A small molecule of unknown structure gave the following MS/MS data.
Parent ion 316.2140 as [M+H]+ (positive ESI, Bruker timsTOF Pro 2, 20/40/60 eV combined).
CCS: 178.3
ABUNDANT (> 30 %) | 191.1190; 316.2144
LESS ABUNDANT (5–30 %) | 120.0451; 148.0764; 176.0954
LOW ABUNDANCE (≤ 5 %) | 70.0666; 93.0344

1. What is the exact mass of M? 315.2059
2. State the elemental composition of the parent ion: C17H26N5O+
3. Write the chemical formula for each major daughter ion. 191.1190 C11H15N2O+; 148.0764 C9H10NO+; 120.0451 C7H6NO+; 70.0666 C4H8N+
4. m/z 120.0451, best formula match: C7H6NO+
5. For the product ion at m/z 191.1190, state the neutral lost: C6H11N3
6. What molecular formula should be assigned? C17H25N5O
7. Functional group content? phenol; tertiary amine; aniline nitrogen; benzene ring; piperazine
8. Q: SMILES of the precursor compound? CC(C)c1nnc(CN2CCN(c3ccc(O)cc3)CC2)n1C
